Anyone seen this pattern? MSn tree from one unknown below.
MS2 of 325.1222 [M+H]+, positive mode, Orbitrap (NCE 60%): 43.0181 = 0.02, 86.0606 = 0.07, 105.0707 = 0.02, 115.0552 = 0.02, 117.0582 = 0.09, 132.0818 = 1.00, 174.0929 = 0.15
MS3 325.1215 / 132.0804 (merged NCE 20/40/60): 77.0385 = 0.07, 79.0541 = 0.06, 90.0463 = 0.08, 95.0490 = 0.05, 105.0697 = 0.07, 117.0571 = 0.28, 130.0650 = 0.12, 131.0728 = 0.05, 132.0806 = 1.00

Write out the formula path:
C15H21N2O4S+, minus C6H11NO4S gives C9H10N+
Formula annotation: C15H20N2O4S
Proposed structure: N1(S(=O)(=O)c2cc3c(cc2C)CCN3C(C)=O)CCOCC1
Name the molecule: 1-[5-METHYL-6-(MORPHOLINE-4-SULFONYL)-2,3-DIHYDRO-1H-INDOL-1-YL]ETHAN-1-ONE
